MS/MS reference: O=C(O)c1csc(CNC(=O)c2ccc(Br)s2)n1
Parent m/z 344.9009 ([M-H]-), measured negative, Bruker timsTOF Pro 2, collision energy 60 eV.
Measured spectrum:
ProductMz & I(rel) & ion \\
186.9982 & 0.068 &  \\
160.9078 & 0.129 & C4H2BrS- \\
131.9907 & 0.039 &  \\
113.0174 & 0.241 & C4H5N2S- \\
107.9926 & 0.071 & C5H2NS- \\
93.9872 & 0.027 & C5H2S- \\
80.9801 & 0.081 & C4HS- \\
78.9180 & 1.000 & Br- \\
CCS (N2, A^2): 164.4
